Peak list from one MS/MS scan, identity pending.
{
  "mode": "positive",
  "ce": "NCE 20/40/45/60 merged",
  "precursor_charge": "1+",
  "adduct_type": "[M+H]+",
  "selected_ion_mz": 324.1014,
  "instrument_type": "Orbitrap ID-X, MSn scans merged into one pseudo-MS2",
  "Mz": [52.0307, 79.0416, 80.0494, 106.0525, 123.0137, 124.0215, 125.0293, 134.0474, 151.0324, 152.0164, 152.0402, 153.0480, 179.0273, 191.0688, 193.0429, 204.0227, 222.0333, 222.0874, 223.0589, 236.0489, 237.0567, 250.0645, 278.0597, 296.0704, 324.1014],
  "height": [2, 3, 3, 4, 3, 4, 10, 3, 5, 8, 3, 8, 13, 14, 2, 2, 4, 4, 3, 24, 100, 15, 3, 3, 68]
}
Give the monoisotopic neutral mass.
323.0940
Parent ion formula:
C14H18N3O4S+
Determine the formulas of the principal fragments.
250.0645 C11H12N3O2S+; 236.0489 C10H10N3O2S+; 222.0333 C9H8N3O2S+; 191.0688 C9H9N3O2+
Which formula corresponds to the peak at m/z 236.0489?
C10H10N3O2S+
Mass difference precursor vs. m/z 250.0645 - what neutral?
C3H6O2
What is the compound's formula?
C14H17N3O4S
From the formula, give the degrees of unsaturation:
8
Which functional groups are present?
ester, thioether, pyridine, pyrimidine
Proposed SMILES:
CCOC(=O)CSc1c(C)cnc2c1c(=O)n(C)c(=O)n2C
